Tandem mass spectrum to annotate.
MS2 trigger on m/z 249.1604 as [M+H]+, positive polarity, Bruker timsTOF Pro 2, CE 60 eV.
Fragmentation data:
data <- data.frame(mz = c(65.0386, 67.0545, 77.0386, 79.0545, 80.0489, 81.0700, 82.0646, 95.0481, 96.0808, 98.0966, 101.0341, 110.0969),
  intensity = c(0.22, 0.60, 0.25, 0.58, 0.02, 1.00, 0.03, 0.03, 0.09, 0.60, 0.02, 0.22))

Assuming [M+H]+, what neutral mass results? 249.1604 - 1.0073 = 248.1531 Da.
The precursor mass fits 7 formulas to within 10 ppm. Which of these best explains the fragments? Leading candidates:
C7H20N8S -0.2 ppm, 93%
C11H21FN2O3 -2.0 ppm, 70%
C14H20N2O2 +2.6 ppm, 100%
C7H17FN8O +8.8 ppm, 93%
C7H20N8S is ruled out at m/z 101.0341, a fragment that C14H20N2O2 explains as C3H5N2O2+.
Scoring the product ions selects C14H20N2O2 (mass error +2.6 ppm, RDBE 6).
Fragment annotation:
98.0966 C6H12N+, loss of C8H9NO2
81.0700 C6H9+, loss of C8H12N2O2
79.0545 C6H7+, loss of C8H14N2O2
77.0386 C6H5+, loss of C8H16N2O2
67.0545 C5H7+, loss of C9H14N2O2
Fragment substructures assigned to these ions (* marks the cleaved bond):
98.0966 *NC1CCCCC1*
81.0700 *C1CCCCC1*
79.0545 *C1CCCCC1*
67.0545 *C1CC=CC1
So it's O=C1CN(C(=O)C2CC=CC2)C2CCCCC2N1, which fits C14H20N2O2.
